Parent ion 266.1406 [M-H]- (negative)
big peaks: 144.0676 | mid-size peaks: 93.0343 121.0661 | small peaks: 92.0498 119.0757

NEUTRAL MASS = 267.1471
FORMULA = C14H21NO4
PRECURSOR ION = C14H20NO4-
FRAGMENTS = 144.0676 C6H10NO3-; 121.0661 C8H9O-; 93.0343 C6H5O-
RDBE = 5
GROUPS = carboxylic acid; amide
SMILES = C1(CC(=O)NC2(C(=O)O)CCOCC2)=CCCCC1
INSTRUMENT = Bruker timsTOF Pro 2
COLLISION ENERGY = 60 eV
CCS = 166.2
